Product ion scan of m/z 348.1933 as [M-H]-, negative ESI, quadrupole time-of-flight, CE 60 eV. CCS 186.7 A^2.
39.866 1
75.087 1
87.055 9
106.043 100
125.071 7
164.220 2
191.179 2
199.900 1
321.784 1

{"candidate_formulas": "C18H27N3O4 (+1.2 ppm), C16H32FN3S2 (-4.6 ppm), C9H26F3N9S (+6.2 ppm); 28 CHNOPSFCl formulas within 10 ppm", "formula": "C18H27N3O4", "precursor_ion": "C18H26N3O4-", "smiles": "COc1ccc(CCNC(=O)C(C)NC(=O)NCC2CCCO2)cc1"}
